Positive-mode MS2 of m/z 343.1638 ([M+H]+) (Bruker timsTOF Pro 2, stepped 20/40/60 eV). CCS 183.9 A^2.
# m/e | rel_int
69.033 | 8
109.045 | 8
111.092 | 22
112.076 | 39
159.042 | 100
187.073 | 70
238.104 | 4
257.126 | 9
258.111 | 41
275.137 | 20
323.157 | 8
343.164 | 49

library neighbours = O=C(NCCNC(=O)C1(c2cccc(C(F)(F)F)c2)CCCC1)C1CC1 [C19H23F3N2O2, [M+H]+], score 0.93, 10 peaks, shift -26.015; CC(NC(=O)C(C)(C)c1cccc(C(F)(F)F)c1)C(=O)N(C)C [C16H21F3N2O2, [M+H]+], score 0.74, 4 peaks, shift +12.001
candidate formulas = C13H23N6O3P (-1.2 ppm), C17H21F3N2O2 (+3.0 ppm), C9H20F2N8O4 (-3.0 ppm); 54 CHNOPSFCl formulas within 10 ppm
formula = C17H21F3N2O2
smiles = c1(C(C)(C)C(=O)NCCNC(=O)C2CC2)cccc(C(F)(F)F)c1
